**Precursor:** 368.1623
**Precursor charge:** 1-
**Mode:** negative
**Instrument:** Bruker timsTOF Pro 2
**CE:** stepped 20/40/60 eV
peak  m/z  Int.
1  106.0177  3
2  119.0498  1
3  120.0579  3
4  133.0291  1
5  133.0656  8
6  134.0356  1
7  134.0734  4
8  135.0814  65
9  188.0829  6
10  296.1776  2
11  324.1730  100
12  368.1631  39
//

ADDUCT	[M-H]-
NEUTRAL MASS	369.1689
FORMULA	C20H23N3O4
PRECURSOR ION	C20H22N3O4-
RDBE	11
SMILES	c1(C(C)C)ccc(OC2CCN(C(=O)c3cnc(C(=O)O)cn3)CC2)cc1
NAME	5-{4-[4-(propan-2-yl)phenoxy]piperidine-1-carbonyl}pyrazine-2-carboxylic acid
